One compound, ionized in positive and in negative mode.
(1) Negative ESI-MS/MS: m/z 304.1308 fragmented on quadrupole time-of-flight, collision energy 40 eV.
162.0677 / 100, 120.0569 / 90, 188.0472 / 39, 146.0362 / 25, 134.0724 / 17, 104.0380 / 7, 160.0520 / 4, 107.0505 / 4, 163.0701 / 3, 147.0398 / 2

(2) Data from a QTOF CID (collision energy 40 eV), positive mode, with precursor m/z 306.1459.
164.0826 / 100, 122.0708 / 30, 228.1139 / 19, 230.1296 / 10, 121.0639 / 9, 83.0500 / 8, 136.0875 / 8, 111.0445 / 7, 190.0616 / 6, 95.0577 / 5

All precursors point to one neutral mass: 305.1381 from 304.1308 as [M-H]-, 305.1386 from 306.1459 as [M+H]+.
Provide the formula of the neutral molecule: C15H19N3O4. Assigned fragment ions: from the [M-H]- precursor, 188.0472 C9H6N3O2-, 162.0677 C8H8N3O-, 146.0362 C7H4N3O-, 134.0724 C7H8N3-, 120.0569 C6H6N3-. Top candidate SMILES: COC(=O)CCCCC(=O)Nc1cc(-c2ccc(C)o2)n[nH]1.
